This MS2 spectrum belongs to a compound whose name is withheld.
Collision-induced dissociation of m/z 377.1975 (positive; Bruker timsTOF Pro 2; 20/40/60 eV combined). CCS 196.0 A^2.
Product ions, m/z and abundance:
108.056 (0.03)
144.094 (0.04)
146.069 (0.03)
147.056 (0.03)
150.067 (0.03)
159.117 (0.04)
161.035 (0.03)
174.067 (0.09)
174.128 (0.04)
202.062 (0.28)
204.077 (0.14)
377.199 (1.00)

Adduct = [M+H]+
Formula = C22H24N4O2
Name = 5-[3-(2,4-dimethylphenyl)pyrrolidine-1-carbonyl]-1-(1-methyl-1H-pyrazol-4-yl)-1,2-dihydropyridin-2-one
Smiles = Cc1ccc(C2CCN(C(=O)c3ccc(=O)n(-c4cnn(C)c4)c3)C2)c(C)c1
